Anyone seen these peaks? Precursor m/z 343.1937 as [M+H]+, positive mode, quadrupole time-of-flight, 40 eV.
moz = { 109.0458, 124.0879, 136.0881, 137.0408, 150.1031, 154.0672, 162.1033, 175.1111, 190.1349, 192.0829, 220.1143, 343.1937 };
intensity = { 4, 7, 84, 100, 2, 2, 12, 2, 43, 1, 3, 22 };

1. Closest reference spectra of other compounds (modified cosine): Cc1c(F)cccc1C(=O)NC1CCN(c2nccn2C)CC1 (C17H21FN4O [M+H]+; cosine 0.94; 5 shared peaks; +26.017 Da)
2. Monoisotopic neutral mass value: 342.1856
3. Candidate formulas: C19H23FN4O (+2.4 ppm), C11H22N10O3 (-3.5 ppm), C14H30O9 (-7.5 ppm); 41 CHNOPSFCl formulas within 10 ppm
4. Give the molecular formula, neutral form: C19H23FN4O
5. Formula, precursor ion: C19H24FN4O+
6. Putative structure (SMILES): CCc1cc(N2CCC(NC(=O)c3cccc(C)c3F)CC2)ncn1
7. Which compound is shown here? N-[1-(6-ethylpyrimidin-4-yl)piperidin-4-yl]-2-fluoro-3-methylbenzamide
